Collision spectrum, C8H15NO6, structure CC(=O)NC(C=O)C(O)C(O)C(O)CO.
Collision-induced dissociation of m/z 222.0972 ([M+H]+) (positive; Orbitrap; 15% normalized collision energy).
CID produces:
large: 204.0865 [C8H14NO5+],186.0758 [C8H12NO4+],144.0651 [C6H10NO3+],138.0546 [C7H8NO2+],126.0545 [C6H8NO2+] | medium: 168.0652 [C8H10NO3+],127.0386 [C6H7O3+],98.0597 [C5H8NO+],97.0279 [C5H5O2+],96.0439 [C5H6NO+],84.0439 [C4H6NO+],60.0441 [C2H6NO+]
